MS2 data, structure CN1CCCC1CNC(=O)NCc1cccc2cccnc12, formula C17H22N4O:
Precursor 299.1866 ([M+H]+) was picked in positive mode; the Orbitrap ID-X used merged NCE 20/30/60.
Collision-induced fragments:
[141.102] 1000
[159.092] 797
[98.096] 487
[160.076] 294
[142.065] 218
[70.065] 163
[299.187] 87
[96.081] 72
[115.123] 64
[185.071] 37
